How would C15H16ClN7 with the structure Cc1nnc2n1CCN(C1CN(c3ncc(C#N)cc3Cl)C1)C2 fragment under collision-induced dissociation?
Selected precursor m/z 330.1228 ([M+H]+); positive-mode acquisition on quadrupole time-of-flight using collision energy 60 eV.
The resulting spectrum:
# dominant [>30%]
122.0721; 136.9907
# intermediate [5-30%]
81.0449; 84.0560; 96.0562; 101.0137; 109.9795; 110.0718; 137.0828; 156.0560; 165.1138; 166.0170; 192.0326
# minor [<5%]
82.0651; 103.0296; 129.0457; 155.0014; 164.0024; 177.0095; 178.0173
